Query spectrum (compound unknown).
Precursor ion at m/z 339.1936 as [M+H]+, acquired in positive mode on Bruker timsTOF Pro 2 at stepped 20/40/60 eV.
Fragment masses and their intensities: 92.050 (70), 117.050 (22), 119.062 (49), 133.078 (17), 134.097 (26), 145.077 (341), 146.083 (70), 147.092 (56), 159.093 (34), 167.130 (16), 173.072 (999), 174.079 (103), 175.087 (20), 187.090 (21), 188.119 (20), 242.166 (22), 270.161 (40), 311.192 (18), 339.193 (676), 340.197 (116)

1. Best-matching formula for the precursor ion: C18H23N6O+
2. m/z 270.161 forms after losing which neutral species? C2H3N3
3. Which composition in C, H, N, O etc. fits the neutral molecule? C18H22N6O
4. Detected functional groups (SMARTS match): tertiary amine, pyridine, piperidine, pyrimidine
5. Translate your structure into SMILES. n12c(C)cccc1nc(CN1CCCC(Cn3ccnn3)C1)cc2=O
